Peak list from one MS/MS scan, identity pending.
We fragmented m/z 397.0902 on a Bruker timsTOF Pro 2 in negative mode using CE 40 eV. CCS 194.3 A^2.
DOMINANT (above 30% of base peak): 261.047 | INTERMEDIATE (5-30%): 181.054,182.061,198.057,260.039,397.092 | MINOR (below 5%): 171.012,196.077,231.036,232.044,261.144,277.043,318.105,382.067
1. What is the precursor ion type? [M-H]-
2. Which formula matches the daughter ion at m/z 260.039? C13H10NO3S-
3. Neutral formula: C17H22N2O5S2
4. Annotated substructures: methoxy, aniline nitrogen, sulfonamide, benzene ring
5. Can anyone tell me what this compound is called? N,N-diethyl-4-(4-methoxybenzenesulfonamido)benzene-1-sulfonamide
6. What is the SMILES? O=S(=O)(c1ccc(NS(=O)(=O)c2ccc(OC)cc2)cc1)N(CC)CC
